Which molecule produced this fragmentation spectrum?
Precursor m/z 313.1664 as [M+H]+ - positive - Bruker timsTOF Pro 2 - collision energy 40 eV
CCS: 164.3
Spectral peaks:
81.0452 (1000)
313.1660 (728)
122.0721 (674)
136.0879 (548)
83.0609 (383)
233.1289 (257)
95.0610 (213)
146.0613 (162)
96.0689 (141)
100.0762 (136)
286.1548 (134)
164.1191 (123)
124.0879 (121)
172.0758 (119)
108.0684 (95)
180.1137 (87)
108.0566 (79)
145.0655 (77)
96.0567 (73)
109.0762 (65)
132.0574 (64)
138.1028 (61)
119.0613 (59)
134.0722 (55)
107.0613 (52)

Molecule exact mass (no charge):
312.1586
Formula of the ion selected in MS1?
C17H21N4O2+
Main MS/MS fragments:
233.1289 C13H17N2O2+; 136.0879 C7H10N3+; 122.0721 C6H8N3+; 83.0609 C4H7N2+; 81.0452 C4H5N2+
Any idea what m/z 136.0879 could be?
C7H10N3+
m/z 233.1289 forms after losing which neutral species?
C4H4N2
Which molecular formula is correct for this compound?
C17H20N4O2
How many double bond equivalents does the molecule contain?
10
Which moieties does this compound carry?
alcohol, tertiary amine, nitrile, benzene ring, imidazole
Which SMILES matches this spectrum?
N#CCc1ccc(OCC(O)CN2CCn3cncc3C2)cc1
